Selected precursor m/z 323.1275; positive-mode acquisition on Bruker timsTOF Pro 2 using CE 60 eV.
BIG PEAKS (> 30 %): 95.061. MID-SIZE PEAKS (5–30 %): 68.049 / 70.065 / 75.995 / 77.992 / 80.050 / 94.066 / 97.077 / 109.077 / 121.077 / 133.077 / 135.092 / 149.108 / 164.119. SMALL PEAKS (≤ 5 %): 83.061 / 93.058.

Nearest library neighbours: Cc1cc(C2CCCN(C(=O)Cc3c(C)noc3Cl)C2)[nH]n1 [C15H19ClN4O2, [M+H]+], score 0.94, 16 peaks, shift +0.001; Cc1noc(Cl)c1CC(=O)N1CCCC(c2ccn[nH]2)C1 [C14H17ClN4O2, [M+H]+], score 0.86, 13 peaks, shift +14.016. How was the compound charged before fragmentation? [M+H]+. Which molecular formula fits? C15H19ClN4O2. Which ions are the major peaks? 121.077 C7H9N2+; 109.077 C6H9N2+; 97.077 C5H9N2+; 95.061 C5H7N2+; 94.066 C6H8N+; 80.050 C5H6N+; 75.995 C2H3ClN+; 70.065 C4H8N+. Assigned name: 2-(5-chloro-3-methyl-1,2-oxazol-4-yl)-1-[3-(1-methyl-1H-pyrazol-3-yl)piperidin-1-yl]ethan-1-one. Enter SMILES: Cc1noc(Cl)c1CC(=O)N1CCCC(c2ccn(C)n2)C1.
